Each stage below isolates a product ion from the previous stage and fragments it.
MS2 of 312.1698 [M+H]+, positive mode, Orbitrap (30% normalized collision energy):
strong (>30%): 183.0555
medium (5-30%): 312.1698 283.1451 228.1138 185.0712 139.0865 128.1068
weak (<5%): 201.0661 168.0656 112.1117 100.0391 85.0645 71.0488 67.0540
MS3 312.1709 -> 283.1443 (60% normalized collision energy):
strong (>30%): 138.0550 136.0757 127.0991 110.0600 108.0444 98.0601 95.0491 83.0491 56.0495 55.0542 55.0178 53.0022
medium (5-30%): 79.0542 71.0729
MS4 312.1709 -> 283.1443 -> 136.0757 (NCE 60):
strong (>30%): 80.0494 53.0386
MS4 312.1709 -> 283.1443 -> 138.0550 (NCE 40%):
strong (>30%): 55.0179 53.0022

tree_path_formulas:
C18H22N3O2+ -(CH3N)-> C17H19N2O2+ -(C9H9NO)-> C8H10NO+
C18H22N3O2+ -(CH3N)-> C17H19N2O2+ -(C10H11N)-> C7H8NO2+
- So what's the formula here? C18H21N3O2
- Inferred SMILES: CCN(CC1CCCO1)C(=O)c1cnc(-c2ccccc2)nc1
